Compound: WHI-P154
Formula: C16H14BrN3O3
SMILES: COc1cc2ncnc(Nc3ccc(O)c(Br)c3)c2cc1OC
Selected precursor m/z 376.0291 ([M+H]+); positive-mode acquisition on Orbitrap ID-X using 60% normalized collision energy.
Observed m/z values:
- S, above 30% of base peak: 281.0798 [C15H11N3O3+]; 332.0029 [C14H11BrN3O2+]; 359.9978 [C15H11BrN3O3+]
- M, 5-30%: 252.0768 [C14H10N3O2+]; 253.0845; 266.0924 [C15H12N3O2+]; 280.0719 [C15H10N3O3+]; 296.1033 [C16H14N3O3+]
